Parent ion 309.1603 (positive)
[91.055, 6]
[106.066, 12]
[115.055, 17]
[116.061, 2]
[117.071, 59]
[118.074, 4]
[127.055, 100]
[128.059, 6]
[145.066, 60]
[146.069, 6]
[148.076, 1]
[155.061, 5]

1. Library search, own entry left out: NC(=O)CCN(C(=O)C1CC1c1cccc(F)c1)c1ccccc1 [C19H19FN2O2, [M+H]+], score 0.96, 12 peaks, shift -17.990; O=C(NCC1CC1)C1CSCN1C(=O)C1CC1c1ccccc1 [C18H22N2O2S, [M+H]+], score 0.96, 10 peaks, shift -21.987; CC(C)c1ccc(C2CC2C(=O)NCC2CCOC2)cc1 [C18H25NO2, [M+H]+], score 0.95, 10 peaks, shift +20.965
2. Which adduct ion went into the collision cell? [M+H]+
3. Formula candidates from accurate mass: C19H20N2O2 (+1.8 ppm), C18H25ClO2 (-4.2 ppm), C14H20F4N2O (+6.0 ppm); 27 CHNOPSFCl formulas within 10 ppm
4. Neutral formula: C19H20N2O2
5. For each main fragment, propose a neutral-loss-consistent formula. 145.066 C10H9O+, 127.055 C10H7+, 117.071 C9H9+, 115.055 C9H7+, 106.066 C7H8N+
6. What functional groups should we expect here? amide; benzene ring
7. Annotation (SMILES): NC(=O)CCN(C(=O)C1CC1c1ccccc1)c1ccccc1
8. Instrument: Bruker timsTOF Pro 2
9. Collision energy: 40 eV
10. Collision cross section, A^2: 173.8
